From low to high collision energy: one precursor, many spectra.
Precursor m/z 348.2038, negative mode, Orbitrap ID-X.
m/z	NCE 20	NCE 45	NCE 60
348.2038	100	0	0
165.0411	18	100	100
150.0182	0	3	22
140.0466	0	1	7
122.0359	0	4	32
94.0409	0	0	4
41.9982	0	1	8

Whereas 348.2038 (C17H26N5O3-) is the most intense fragment under gentle conditions, 165.0411 (C6H5N4O2-) prevails under harsh ones.
Adduct	[M-H]-
Fragments	165.0411 C6H5N4O2-; 150.0182 C5H2N4O2-
Formula	C17H27N5O3
Smiles	CC(C)CN(CC(C)C)C(=O)CCn1c(=O)c2[nH]cnc2n(C)c1=O
